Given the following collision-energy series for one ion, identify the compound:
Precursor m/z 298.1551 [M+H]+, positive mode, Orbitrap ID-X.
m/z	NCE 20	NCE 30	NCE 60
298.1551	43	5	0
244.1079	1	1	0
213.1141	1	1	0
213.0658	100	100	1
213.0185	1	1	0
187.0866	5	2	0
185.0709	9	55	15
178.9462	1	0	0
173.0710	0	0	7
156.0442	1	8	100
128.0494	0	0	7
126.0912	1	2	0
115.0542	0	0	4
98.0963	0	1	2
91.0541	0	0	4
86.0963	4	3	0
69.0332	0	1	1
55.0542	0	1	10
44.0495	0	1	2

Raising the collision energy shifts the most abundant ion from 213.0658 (C12H9N2O2+) to 156.0442 (C10H6NO+).
- Elemental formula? C17H19N3O2
- Proposed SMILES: CN(CC1CC1)C(=O)Cn1ccc(-c2ccccc2)nc1=O
